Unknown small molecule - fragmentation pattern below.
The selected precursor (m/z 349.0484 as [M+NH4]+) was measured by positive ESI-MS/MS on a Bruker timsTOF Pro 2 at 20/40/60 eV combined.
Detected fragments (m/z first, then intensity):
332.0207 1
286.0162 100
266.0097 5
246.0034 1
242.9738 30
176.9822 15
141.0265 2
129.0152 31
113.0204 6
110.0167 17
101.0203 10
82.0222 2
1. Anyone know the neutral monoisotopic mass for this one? 331.0138
2. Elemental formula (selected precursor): C10H13F4N2O5S+
3. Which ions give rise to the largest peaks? 286.0162 C9H8F4NO3S+; 266.0097 C9H7F3NO3S+; 242.9738 C7H3F4O3S+; 110.0167 C6H3FO+
4. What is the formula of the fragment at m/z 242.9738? C7H3F4O3S+
5. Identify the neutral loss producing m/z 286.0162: CH5NO2
6. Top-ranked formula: C10H9F4NO5S
7. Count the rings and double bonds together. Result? 5
8. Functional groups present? carboxylic acid, sulfonamide, benzene ring, trifluoromethyl, aryl fluoride
9. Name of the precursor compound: 2-[2-fluoro-6-(trifluoromethoxy)benzenesulfonamido]propanoic acid
10. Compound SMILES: CC(NS(=O)(=O)c1c(F)cccc1OC(F)(F)F)C(=O)O
